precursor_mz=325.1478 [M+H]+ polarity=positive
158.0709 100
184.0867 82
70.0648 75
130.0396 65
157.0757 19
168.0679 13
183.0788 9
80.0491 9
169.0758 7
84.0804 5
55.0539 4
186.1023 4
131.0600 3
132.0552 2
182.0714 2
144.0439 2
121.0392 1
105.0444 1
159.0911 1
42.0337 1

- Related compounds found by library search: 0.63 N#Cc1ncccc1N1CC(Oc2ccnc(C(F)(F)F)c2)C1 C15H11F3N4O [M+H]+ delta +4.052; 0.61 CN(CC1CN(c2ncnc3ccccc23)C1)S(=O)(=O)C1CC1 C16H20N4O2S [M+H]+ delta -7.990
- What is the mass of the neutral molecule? 324.1409
- Elemental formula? C18H20N4S
- Write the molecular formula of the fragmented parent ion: C18H21N4S+
- Connectivity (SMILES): N#Cc1ncccc1N1CCC(N2CCc3sccc3C2)CC1
- Instrument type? Orbitrap ID-X
- CE: NCE 60%
